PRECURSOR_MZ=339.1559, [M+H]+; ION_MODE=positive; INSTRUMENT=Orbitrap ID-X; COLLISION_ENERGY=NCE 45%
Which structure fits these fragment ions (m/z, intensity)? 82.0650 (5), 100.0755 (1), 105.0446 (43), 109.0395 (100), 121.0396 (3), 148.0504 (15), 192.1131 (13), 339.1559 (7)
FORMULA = C17H18N6O2
NAME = 4-{5-[1-(1-METHYL-1H-PYRAZOLE-5-CARBONYL)PIPERIDIN-2-YL]-1,2,4-OXADIAZOL-3-YL}PYRIDINE
SMILES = C1CCC(c2nc(-c3ccncc3)no2)N(C(=O)c2ccnn2C)C1
